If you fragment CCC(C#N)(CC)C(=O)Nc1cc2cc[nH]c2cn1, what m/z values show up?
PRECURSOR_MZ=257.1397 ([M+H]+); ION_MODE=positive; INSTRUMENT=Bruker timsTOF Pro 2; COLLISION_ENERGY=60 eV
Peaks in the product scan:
117.0454:100[C7H5N2+] 106.0533:28[C6H6N2+] 90.0345:24[C6H4N+] 133.0639:10 79.0427:4[C5H5N+] 105.0452:3[C6H5N2+] 160.0516:3[C8H6N3O+]
